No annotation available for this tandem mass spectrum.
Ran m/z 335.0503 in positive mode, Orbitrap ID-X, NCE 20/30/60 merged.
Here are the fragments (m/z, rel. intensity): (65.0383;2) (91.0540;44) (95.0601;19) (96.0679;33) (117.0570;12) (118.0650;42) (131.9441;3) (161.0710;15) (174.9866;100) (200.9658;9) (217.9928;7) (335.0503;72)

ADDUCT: [M+H]+
FORMULA: C14H15BrN4O
GROUPS: amide, benzene ring, pyrazole, aryl bromide
SMILES: Cc1ccccc1C=NNC(=O)c1c(Br)c(C)nn1C
NAME: 4-bromo-1,3-dimethyl-N'-(2-methylbenzylidene)-1H-pyrazole-5-carbohydrazide
